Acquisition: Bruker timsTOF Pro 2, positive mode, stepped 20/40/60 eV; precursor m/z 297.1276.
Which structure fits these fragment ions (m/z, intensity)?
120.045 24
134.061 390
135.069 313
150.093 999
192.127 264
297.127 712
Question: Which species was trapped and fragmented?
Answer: [M+H]+
Question: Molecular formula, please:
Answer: C14H20N2O3S
Question: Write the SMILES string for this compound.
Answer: COc1ccccc1N1CCN(S(=O)(=O)C2CC2)CC1
